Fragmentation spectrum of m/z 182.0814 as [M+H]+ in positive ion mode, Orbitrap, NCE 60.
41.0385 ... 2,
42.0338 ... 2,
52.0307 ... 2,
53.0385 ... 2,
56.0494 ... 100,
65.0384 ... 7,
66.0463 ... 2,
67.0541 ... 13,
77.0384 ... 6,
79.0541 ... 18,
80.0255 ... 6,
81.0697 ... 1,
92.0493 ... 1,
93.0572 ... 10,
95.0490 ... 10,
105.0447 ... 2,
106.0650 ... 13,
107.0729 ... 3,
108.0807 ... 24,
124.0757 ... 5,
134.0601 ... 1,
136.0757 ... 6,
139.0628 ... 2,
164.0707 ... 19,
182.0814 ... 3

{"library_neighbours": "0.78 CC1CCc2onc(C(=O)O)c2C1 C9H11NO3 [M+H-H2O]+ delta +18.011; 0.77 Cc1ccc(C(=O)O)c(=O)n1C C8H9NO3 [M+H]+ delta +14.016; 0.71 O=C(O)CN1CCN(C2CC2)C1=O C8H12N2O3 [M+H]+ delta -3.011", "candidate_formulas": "C9H11NO3 (+1.3 ppm), C7H13F2NS (+2.5 ppm)", "formula": "C9H11NO3", "neutral_losses": "H2O (water) to 164.0707, CH2O2 (formic acid (or H2O + CO)) to 136.0757", "smiles": "Cc1cc(C)n(C)c(=O)c1C(=O)O"}
